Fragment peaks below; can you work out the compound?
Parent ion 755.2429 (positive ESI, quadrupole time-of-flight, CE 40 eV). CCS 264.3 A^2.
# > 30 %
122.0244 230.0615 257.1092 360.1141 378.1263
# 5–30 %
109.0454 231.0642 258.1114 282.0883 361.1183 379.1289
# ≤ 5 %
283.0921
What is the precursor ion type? [2M+H]+. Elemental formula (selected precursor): C42H33F2N6O6+. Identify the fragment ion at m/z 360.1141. C21H15FN3O2+. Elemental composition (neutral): C21H16FN3O3. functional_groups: amide; lactam; benzene ring; pyridine; aryl fluoride. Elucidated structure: O=C1NCc2ccc(NC(=O)c3cccnc3OCc3ccccc3F)cc21.
